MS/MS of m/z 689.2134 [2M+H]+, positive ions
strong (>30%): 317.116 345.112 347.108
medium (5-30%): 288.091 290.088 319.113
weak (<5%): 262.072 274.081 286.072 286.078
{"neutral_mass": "344.1040", "formula": "C17H17ClN4O2", "smiles": "Cc1c(Cl)cccc1C(=O)Nc1ccc(N2CCNC(=O)C2)nc1", "instrument": "Bruker timsTOF Pro 2", "collision_energy": "stepped 20/40/60 eV", "ccs": "259.2"}
